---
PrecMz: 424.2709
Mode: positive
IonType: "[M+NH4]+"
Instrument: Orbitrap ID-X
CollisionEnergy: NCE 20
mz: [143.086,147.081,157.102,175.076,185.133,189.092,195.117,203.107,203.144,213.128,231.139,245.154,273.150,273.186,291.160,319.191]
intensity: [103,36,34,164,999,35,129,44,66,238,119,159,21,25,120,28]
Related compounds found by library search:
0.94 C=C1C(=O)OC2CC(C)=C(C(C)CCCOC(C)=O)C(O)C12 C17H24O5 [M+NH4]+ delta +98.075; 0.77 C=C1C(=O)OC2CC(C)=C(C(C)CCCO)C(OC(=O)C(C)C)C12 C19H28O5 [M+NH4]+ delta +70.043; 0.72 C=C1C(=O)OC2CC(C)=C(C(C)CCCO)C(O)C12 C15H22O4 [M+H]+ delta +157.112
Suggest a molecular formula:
C23H34O6
Candidate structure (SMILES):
C=C1C(=O)OC2CC(C)=C(C(C)CCCOC(C)=O)C(OC(=O)CC(C)CC)C12
